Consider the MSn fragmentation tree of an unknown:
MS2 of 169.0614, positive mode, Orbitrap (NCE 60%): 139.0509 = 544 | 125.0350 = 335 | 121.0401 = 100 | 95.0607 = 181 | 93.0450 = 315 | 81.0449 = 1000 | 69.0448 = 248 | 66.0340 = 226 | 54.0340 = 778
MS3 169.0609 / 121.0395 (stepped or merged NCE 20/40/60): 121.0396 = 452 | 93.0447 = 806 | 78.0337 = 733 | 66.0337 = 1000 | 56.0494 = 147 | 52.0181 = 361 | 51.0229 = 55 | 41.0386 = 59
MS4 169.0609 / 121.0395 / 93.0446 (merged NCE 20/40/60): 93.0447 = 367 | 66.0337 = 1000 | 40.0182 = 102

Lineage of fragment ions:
C7H9N2O3+, minus CH4O2 gives C6H5N2O+, minus CO gives C5H5N2+
{"adduct": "[M+H]+", "formula": "C7H8N2O3", "smiles": "C(=O)(O)c1cnc2n1CCOC2"}
